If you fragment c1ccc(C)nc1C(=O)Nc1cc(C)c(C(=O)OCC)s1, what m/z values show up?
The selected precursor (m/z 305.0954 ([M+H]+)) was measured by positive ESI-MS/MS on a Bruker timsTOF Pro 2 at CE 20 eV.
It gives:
120.0448	100
92.0498	99
305.0961	96
287.0854	84
140.0169	30
259.0538	11
233.0744	11
215.0644	10
277.0642	9
232.0670	3
CCS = 177.8
